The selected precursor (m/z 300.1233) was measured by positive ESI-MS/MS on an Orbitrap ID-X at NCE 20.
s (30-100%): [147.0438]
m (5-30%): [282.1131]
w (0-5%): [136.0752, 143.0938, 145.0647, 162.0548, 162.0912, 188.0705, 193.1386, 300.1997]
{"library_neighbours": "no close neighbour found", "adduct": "[M+H]+", "candidate_formulas": "C17H17NO4 (+0.9 ppm), C11H23Cl2N3O2 (-2.4 ppm), C14H18FNO5 (-2.9 ppm), C9H21N3O6S (+3.1 ppm), C18H13N5 (-3.6 ppm); 14 CHNOPSFCl formulas within 5 ppm", "formula": "C17H17NO4", "fragments": "282.1131 C17H16NO3+, 147.0438 C9H7O2+", "neutral_losses": "H2O (water) to 282.1131", "class": "Cinnamic acids and derivatives / Hydroxycinnamic acids and derivatives", "smiles": "O=C(C=Cc1ccc(O)cc1)NCC(O)c1ccc(O)cc1", "name": "N-trans-p-Coumaroyloctopamine", "main_family": "Solanaceae"}
